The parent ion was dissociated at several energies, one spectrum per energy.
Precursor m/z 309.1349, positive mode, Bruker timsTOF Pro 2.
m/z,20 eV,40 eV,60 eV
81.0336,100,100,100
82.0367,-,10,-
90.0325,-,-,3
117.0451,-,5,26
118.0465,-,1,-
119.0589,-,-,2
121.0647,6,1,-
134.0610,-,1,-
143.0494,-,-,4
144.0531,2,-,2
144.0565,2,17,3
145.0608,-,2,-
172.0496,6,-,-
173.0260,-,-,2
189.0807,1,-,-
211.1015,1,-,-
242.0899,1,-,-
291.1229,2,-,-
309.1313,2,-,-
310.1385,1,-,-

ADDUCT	[M+H]+
FORMULA	C17H16N4O2
SMILES	O=C(c1cccc(-n2cccn2)n1)N(Cc1ccco1)C1CC1
NAME	N-cyclopropyl-N-[(furan-2-yl)methyl]-6-(1H-pyrazol-1-yl)pyridine-2-carboxamide
